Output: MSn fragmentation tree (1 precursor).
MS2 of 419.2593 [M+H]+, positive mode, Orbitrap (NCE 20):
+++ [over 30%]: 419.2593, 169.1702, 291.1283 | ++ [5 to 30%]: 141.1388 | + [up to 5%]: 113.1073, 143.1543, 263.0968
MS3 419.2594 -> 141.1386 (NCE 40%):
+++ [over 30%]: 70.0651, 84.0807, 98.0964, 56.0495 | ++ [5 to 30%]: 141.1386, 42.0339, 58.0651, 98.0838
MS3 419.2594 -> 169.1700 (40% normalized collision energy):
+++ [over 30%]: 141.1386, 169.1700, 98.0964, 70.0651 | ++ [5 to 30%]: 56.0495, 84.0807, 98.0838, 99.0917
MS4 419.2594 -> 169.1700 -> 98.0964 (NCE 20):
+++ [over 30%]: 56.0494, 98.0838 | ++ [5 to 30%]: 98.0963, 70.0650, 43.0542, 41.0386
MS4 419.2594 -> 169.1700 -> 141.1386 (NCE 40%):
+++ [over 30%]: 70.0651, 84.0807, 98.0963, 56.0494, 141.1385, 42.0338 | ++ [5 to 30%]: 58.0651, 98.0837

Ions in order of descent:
C21H35N6OS+ -(C13H18N4OS)-> C8H17N2+
C21H35N6OS+ -(C11H14N4OS)-> C10H21N2+ -(C4H9N)-> C6H12N+
C21H35N6OS+ -(C11H14N4OS)-> C10H21N2+ -(C2H4)-> C8H17N2+
FORMULA: C21H34N6OS
SMILES: CC(C)N1CCN(CCCN2CCN(Cc3nc(-c4cccs4)no3)CC2)CC1
